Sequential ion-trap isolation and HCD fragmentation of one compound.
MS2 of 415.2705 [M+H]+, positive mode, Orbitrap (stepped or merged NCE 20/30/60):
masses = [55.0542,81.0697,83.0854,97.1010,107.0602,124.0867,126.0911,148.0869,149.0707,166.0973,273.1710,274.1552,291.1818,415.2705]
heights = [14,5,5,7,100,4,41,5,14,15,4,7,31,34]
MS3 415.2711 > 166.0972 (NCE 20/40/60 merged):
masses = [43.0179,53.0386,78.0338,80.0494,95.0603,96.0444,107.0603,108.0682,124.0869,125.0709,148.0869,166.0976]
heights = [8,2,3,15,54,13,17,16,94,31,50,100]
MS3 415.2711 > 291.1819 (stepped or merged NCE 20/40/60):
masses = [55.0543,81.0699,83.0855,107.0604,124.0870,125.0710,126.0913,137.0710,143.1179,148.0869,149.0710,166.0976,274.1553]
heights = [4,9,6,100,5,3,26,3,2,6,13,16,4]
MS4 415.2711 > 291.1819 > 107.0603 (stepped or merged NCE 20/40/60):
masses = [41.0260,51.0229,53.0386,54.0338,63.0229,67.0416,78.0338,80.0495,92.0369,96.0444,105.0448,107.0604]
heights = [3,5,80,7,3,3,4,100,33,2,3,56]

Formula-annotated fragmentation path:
C23H35N4O3+ -(C15H23NO2)-> C8H12N3O+
C23H35N4O3+ -(C8H12O)-> C15H23N4O2+ -(C9H16N2O2)-> C6H7N2+
1. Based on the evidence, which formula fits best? C23H34N4O3
2. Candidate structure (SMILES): CC(=O)Nc1ccc(CNC(=O)C2CCC(NC(=O)CC3CCCCC3)CC2)cn1
